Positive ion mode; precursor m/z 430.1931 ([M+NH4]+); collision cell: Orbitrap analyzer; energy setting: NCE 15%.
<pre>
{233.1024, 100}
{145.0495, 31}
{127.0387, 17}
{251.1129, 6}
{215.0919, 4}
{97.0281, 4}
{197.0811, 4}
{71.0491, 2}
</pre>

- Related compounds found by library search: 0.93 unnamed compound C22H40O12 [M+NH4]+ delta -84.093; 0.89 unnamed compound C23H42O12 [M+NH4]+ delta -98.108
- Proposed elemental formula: C16H28O12
- Top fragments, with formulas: 251.1129 C10H19O7+; 233.1024 C10H17O6+; 215.0919 C10H15O5+; 145.0495 C6H9O4+; 127.0387 C6H7O3+
- Inferred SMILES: CC(C)C(=O)OC1C(O)C(CO)OC(OC2OC(CO)C(O)C(O)C2O)C1O
